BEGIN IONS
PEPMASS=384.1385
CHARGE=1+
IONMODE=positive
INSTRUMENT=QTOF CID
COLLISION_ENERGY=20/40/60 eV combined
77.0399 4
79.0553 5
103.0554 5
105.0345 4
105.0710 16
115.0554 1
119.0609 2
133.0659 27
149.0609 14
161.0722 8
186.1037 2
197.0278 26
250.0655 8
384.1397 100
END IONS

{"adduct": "[M+H]+", "diagnostic_ions": "77.0399 = phenyl", "formula": "C20H21N3O3S", "groups": "sulfonamide, benzene ring, pyrrolidine, pyrazole", "smiles": "O=S(=O)(c1ccc2c(c1)CCCO2)N1CCC(n2ncc3ccccc32)C1"}
